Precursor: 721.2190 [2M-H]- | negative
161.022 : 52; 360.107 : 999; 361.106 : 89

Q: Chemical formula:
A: C16H18F3NO5
Q: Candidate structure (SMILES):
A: O=C(O)CN(C(=O)COc1cccc(C(F)(F)F)c1)C1CCOCC1
Q: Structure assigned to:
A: 2-[N-(oxan-4-yl)-2-[3-(trifluoromethyl)phenoxy]acetamido]acetic acid
Q: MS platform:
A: Bruker timsTOF Pro 2
Q: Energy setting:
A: 20 eV
Q: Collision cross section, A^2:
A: 261.4
